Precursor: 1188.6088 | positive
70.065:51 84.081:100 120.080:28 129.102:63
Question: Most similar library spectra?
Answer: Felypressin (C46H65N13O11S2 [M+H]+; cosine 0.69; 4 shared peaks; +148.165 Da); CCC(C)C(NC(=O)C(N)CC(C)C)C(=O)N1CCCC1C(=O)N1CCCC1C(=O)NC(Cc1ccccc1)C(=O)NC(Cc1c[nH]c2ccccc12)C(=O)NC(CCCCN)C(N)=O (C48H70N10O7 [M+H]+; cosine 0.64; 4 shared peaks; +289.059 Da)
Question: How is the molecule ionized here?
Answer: [M+H]+
Question: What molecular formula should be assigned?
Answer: C54H85N13O15S
Question: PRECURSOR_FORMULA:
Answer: C54H86N13O15S+
Question: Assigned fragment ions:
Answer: 129.102 C6H13N2O+, 120.080 C8H10N+, 70.065 C4H8N+
Question: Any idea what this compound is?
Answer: Eledoisin
Question: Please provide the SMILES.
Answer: CCC(C)C(NC(=O)C(Cc1ccccc1)NC(=O)C(C)NC(=O)C(CC(=O)O)NC(=O)C(CCCCN)NC(=O)C(CO)NC(=O)C1CCCN1C(=O)C1CCC(=O)N1)C(=O)NCC(=O)NC(CC(C)C)C(=O)NC(CCSC)C(N)=O
Question: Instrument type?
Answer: Orbitrap ID-X
Question: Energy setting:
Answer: NCE 20/30/60 merged
